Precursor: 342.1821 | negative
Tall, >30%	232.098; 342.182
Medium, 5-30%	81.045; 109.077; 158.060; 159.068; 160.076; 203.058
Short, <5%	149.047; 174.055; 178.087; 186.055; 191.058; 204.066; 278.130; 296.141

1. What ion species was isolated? [M-H]-
2. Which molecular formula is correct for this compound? C19H25N3O3
3. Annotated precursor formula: C19H24N3O3-
4. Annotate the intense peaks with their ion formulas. 232.098 C13H14NO3-, 203.058 C11H9NO3-, 159.068 C10H9NO-
5. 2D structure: N1C(C)=C(C(=O)OCC)C(c2cnn(CC)c2C)C2=C1CCCC2=O
6. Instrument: Orbitrap ID-X
7. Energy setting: merged NCE 20/45/60
